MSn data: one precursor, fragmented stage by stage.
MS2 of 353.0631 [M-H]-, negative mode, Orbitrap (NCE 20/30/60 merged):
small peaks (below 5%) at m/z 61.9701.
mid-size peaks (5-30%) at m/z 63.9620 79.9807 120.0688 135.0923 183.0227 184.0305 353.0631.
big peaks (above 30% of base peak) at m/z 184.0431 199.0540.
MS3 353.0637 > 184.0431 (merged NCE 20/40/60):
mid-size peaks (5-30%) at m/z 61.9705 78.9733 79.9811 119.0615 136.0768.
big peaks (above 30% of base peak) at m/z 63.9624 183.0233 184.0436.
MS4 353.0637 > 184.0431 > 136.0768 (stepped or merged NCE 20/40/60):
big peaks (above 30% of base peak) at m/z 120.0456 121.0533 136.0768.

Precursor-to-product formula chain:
C15H17N2O4S2- -(C7H7NO2S)-> C8H10NO2S- -(OS)-> C8H10NO-
Molecular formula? C15H18N2O4S2
Give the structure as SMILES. CN(C)c1cccc(S(=O)(=O)NC(CC(=O)O)c2cccs2)c1
